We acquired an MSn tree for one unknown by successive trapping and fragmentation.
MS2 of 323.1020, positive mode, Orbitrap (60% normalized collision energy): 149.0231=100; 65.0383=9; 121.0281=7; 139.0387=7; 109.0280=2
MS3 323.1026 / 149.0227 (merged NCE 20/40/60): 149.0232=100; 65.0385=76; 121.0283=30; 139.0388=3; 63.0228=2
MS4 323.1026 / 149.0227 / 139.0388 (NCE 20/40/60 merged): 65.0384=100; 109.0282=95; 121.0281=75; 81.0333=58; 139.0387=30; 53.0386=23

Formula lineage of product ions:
C18H15N2O4+, minus C10H10N2O gives C8H5O3+
{"adduct": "[M+H]+", "formula": "C18H14N2O4", "smiles": "O=C(NCc1cc(-c2ccccc2)on1)c1ccc2c(c1)OCO2"}
